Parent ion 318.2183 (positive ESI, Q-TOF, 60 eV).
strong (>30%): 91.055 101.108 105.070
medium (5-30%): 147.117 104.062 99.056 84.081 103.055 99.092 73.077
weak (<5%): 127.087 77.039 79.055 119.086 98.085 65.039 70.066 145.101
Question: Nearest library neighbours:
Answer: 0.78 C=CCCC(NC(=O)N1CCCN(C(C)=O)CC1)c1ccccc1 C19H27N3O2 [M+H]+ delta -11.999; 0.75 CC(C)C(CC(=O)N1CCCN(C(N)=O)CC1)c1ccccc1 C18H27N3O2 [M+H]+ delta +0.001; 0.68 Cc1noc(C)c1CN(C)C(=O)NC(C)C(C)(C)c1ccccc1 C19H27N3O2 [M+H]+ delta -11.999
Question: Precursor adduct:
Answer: [M+H]+
Question: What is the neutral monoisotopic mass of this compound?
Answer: 317.2103
Question: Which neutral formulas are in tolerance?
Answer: C18H27N3O2 (+2.2 ppm), C16H32NO3P (-3.0 ppm), C17H32ClNO2 (-3.6 ppm), C13H28ClN7 (+4.9 ppm), C15H31N3O2S (-8.4 ppm); 13 CHNOPSFCl formulas within 10 ppm
Question: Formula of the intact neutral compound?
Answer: C18H27N3O2
Question: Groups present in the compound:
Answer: amide, urea, benzene ring
Question: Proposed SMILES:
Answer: CCCCc1ccc(CC(=O)N2CCCN(C(N)=O)CC2)cc1
